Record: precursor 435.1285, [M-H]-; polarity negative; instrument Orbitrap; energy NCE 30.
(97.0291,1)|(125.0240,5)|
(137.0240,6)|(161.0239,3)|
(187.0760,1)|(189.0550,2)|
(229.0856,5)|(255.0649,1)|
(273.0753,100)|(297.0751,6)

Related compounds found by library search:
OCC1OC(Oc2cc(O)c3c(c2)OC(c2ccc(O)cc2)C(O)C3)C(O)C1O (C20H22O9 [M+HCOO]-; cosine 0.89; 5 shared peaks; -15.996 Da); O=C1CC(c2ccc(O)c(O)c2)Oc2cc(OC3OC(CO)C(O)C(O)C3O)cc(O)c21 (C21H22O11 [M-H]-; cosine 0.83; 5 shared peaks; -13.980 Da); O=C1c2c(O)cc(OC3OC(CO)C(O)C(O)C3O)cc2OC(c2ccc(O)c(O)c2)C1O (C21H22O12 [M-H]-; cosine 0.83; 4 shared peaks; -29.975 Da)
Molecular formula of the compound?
C21H24O10
Elemental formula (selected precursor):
C21H23O10-
Key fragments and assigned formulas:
297.0751 C17H13O5-, 273.0753 C15H13O5-, 137.0240 C7H5O3-
Which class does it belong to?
Flavonoid glycosides
npclassifier:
Shikimates and Phenylpropanoids > Flavonoids
What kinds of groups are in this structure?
phenol; alcohol; glycoside; benzene ring
Give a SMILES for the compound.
OCC1OC(Oc2cc(O)c3c(c2)OC(c2ccc(O)cc2)C(O)C3)C(O)C(O)C1O
Taxonomic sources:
Wisteria floribunda
